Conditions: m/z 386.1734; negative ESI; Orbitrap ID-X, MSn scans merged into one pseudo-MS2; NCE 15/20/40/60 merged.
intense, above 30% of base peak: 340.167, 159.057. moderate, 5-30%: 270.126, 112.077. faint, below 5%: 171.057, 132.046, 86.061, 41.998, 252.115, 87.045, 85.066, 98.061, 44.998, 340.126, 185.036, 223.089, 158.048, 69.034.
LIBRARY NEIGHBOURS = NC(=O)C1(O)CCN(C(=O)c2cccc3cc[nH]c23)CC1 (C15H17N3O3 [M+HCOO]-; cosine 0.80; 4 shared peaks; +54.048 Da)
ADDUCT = [M+HCOO]-
FORMULA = C19H23N3O3
FRAGMENTS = 340.167 C19H22N3O3-, 270.126 C15H16N3O2-, 171.057 C10H7N2O-, 159.057 C9H7N2O-, 112.077 C6H10NO-
SMILES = CCCC(=O)N1CCCC(C(=O)Nc2cccc3c(=O)[nH]ccc23)C1
